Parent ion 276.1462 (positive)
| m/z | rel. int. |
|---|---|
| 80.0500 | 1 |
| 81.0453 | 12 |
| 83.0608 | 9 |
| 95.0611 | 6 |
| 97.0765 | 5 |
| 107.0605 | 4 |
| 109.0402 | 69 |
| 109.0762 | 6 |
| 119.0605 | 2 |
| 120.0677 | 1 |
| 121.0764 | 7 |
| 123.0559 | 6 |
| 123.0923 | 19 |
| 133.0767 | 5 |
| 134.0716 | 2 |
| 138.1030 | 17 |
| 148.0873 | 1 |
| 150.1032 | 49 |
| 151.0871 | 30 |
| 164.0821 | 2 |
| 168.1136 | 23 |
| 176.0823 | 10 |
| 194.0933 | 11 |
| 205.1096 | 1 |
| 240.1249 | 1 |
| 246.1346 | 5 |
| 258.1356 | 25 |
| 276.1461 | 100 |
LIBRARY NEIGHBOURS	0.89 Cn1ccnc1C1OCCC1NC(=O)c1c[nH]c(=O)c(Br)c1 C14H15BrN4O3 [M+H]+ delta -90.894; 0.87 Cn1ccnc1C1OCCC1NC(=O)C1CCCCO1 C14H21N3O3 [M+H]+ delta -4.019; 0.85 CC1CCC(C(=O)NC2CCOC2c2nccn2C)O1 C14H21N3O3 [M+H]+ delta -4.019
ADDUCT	[M+H]+
CANDIDATE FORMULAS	C8H20F3N5S (-0.8 ppm), C13H17N5O2 (+2.5 ppm), C12H22ClN3O2 (-4.1 ppm), C8H17F4N5O (+7.3 ppm); 12 CHNOPSFCl formulas within 10 ppm
FORMULA	C13H17N5O2
FRAGMENTS	258.1356 C13H16N5O+; 168.1136 C8H14N3O+; 151.0871 C8H11N2O+; 150.1032 C8H12N3+; 109.0402 C5H5N2O+
NEUTRAL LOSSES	H2O (water) to 258.1356
SMILES	Cc1nc(C(=O)NC2CCOC2c2nccn2C)c[nH]1
INSTRUMENT	Bruker timsTOF Pro 2
COLLISION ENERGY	20/40/60 eV combined
CCS	163.5
